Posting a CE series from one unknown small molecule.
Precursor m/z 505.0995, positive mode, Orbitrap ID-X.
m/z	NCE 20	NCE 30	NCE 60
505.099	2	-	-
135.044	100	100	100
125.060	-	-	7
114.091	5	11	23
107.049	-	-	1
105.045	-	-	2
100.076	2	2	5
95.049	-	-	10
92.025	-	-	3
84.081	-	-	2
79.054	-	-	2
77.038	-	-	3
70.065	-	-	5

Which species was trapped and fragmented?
[M+H]+
Which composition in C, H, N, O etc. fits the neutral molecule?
C23H25IN2O3
Structure, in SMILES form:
COc1ccc(C(=O)c2c(C)n(CCN3CCOCC3)c3cc(I)ccc23)cc1
